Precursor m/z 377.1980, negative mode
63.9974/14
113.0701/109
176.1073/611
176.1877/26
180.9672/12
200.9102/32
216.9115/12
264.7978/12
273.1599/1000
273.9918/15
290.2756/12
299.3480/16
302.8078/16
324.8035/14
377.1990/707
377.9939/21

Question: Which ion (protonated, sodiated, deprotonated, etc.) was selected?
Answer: [M-H]-
Question: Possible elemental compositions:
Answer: C22H26N4O2 (-0.8 ppm), C14H28ClFN8O (-1.6 ppm), C19H35FO2S2 (-2.6 ppm), C19H27FN4O3 (-3.8 ppm); 51 CHNOPSFCl formulas within 10 ppm
Question: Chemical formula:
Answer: C22H26N4O2
Question: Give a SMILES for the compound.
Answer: Cc1ccc(CCC(=O)NC(c2nc(-c3ccncc3)no2)C(C)C)c(C)c1
Question: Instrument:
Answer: Bruker timsTOF Pro 2
Question: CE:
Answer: 20 eV
Question: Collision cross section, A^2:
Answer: 210.3
